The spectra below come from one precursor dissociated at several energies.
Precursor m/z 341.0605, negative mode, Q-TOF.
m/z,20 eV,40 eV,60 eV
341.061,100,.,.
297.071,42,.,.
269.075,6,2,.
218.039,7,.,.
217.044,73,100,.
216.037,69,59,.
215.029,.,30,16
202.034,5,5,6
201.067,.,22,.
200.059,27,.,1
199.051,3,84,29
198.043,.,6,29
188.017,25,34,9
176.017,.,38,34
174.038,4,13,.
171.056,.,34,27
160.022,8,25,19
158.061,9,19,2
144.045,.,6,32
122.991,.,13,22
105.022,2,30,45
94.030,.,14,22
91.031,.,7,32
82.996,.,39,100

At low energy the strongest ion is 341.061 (C17H13N2O4S-), but at high energy 82.996 (C4H3S-) outgrows it.
What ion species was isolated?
[M-H]-
Based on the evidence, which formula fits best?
C17H14N2O4S
Canonical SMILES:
O=C(O)c1cccc(C(=O)N(Cc2ccco2)Cc2cccs2)n1
